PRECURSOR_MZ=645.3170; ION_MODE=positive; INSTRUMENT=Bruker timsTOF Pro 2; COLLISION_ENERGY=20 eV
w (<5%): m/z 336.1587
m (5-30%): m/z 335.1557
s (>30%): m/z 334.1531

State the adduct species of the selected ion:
[2M+Na]+
So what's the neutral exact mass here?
311.1634
Molecular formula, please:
C18H21N3O2
